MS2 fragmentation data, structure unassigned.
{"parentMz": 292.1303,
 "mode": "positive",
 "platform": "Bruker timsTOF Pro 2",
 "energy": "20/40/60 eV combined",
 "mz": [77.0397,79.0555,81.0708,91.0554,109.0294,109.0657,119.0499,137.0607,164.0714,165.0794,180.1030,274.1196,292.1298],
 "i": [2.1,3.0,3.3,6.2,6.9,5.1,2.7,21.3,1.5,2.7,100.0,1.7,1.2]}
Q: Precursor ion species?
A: [M+H]+
Q: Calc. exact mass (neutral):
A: 291.1219
Q: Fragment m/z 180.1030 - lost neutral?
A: C4H4N2O2
Q: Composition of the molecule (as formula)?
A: C14H17N3O4
Q: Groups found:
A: carboxylic acid, amide, furan, imidazole
Q: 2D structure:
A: CC(C)c1ccoc1C(=O)NCCn1cnc(C(=O)O)c1
Q: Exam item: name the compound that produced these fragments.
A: 1-(2-{[3-(propan-2-yl)furan-2-yl]formamido}ethyl)-1H-imidazole-4-carboxylic acid
